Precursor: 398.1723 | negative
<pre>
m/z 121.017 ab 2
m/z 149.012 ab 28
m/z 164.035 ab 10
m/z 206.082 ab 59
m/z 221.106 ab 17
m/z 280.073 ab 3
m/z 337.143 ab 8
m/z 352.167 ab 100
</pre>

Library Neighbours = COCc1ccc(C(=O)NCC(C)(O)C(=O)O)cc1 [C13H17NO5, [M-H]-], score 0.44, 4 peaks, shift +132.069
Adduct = [M+HCOO]-
Formula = C20H23N3O3
Precursor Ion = C21H24N3O5-
Fragments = 352.167 C20H22N3O3-; 206.082 C11H12NO3-; 164.035 C8H6NO3-
Smiles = CCC(C)C(=O)Nc1ccc(OC)c(OCc2cn3ccccc3n2)c1
Instrument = Bruker timsTOF Pro 2
Collision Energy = 20/40/60 eV combined
Ccs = 269.5
